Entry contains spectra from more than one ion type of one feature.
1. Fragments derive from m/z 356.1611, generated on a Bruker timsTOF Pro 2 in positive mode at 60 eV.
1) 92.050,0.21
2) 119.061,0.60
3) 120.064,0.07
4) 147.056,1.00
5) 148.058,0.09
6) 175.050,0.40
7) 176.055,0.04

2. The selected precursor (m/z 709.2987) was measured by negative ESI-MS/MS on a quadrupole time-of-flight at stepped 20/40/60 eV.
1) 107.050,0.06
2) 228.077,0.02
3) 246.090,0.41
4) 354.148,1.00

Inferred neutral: 355.1538 from 356.1611 as [M+H]+; 355.1530 from 709.2987 as [2M-H]-
{"formula": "C19H21N3O4", "fragments": "from the [2M-H]- precursor, 354.148 C19H20N3O4-; 246.090 C12H12N3O3-; 107.050 C7H7O-", "smiles": "Cc1cccc(OCC(O)CNC(=O)c2ccc3c(c2)[nH]c(=O)n3C)c1"}
